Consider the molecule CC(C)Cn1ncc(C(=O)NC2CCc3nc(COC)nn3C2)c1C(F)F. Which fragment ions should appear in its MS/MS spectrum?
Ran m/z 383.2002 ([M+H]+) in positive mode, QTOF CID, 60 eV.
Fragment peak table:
77.0385|4
78.0341|3 [C5H4N+]
79.0543|2
80.0494|5 [C5H6N+]
93.0452|2 [C5H5N2+]
106.0651|3 [C7H8N+]
107.0609|3 [C6H7N2+]
125.0150|4 [C5H2FN2O+]
134.0718|100 [C7H8N3+]
145.0213|46 [C5H3F2N2O+]
158.0527|3 [C6H6F2N3+]
201.0828|2 [C9H11F2N2O+]
232.1449|2 [C13H18N3O+]
